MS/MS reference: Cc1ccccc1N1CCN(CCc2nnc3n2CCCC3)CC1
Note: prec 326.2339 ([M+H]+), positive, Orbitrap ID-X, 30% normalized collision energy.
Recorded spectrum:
s (over 30%): 189.139 [C12H17N2+] | m (5 to 30%): 70.065 [C4H8N+] / 146.096 [C10H12N+] | w (up to 5%): 150.103 [C8H12N3+] / 326.234 [C19H28N5+]
